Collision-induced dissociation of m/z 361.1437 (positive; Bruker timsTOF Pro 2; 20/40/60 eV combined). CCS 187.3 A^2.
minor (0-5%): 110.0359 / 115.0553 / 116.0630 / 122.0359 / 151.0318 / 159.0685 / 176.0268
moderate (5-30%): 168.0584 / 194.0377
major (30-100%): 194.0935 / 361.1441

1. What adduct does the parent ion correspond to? [M+H]+
2. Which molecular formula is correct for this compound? C18H21ClN4O2
3. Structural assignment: O=C(Nc1ccnn1CC1CCOC1)N1CCc2c(Cl)cccc2C1
